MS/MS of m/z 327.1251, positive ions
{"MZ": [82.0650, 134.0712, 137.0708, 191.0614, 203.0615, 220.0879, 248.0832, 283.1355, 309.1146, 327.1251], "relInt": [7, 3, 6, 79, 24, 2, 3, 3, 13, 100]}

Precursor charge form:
[M+H]+
Write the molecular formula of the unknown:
C17H15FN4O2
Determine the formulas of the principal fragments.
309.1146 C17H14FN4O+, 203.0615 C11H8FN2O+, 191.0614 C10H8FN2O+, 137.0708 C7H9N2O+, 82.0650 C5H8N+
Which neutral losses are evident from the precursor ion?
H2O (water) to 309.1146
Ring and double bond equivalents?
12
Which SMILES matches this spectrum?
O=C(Cn1cccc1)N1CCc2nc3ccc(F)cn3c(=O)c2C1
Instrument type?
Orbitrap ID-X
Which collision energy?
NCE 20
